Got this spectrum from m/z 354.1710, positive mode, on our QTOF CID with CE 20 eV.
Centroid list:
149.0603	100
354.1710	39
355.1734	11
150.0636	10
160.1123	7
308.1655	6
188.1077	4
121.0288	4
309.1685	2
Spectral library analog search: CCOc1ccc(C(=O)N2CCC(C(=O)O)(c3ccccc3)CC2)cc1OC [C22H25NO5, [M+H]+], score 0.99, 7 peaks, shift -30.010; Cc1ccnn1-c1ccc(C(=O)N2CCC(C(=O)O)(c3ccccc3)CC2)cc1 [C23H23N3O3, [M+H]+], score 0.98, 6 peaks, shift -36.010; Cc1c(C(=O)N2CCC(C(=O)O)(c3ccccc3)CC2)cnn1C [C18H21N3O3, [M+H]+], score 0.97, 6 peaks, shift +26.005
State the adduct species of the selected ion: [M+H]+
Which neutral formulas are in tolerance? C21H23NO4 (+2.9 ppm), C12H28N5O3PS (-3.7 ppm), C8H23ClF3N9O (-8.2 ppm); 50 CHNOPSFCl formulas within 10 ppm
Molecular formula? C21H23NO4
Formula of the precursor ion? C21H24NO4+
Q: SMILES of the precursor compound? CCOc1ccc(C(=O)N2CCC(C(=O)O)(c3ccccc3)CC2)cc1
Name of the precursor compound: 1-(4-ethoxybenzoyl)-4-phenylpiperidine-4-carboxylic acid
